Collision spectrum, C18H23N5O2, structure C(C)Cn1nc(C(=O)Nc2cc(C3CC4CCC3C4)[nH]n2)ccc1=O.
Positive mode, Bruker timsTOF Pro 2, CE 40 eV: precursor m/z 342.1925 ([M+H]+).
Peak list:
strong (>30%): 165.0664 [C8H9N2O2+] 324.1822 [C18H22N5O+]
medium (5-30%): 95.0147 282.1359 [C15H16N5O+] 342.1944 [C18H24N5O2+] 254.1296 123.0199 [C5H3N2O2+]
CCS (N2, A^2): 193.2
